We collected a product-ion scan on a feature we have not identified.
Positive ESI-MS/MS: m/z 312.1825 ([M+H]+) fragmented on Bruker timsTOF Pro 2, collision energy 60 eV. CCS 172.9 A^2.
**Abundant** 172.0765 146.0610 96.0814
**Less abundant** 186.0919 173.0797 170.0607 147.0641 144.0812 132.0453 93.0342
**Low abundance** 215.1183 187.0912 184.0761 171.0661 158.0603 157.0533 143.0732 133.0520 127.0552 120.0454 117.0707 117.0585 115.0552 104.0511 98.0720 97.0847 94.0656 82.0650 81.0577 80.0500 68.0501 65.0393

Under [M+H]+, neutral M equals 312.1825 - 1.0073 = 311.1752 Da.
Tolerance 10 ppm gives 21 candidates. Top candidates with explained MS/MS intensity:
C17H21N5O +2.0 ppm, 93%
C15H26N3O2P -3.3 ppm, 70%
C12H21F4N5 +6.2 ppm, 80%
Assigning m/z 120.0454 as C7H6NO+ works for C17H21N5O; the same peak has no subformula in C12H21F4N5.
Highest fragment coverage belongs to C17H21N5O, which deviates by +2.0 ppm and has RDBE 10.
Breaking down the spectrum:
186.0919 C12H12NO+, loss of C5H10N4
172.0765 C11H10NO+, loss of C6H12N4
170.0607 C11H8NO+, loss of C6H14N4
146.0610 C9H8NO+, loss of C8H14N4
144.0812 C10H10N+, loss of C7H12N4O
132.0453 C8H6NO+, loss of C9H16N4
96.0814 C6H10N+, loss of C11H12N4O
Candidate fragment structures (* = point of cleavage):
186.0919 *CCCC(C*)c1nc2ccccc2o1
132.0453 *C(*)c1nc2ccccc2o1
96.0814 *CN1CCCC(*)C1
Our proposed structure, Cc1nnc(CN2CCCC(c3nc4ccccc4o3)C2)n1C, matches the formula C17H21N5O.
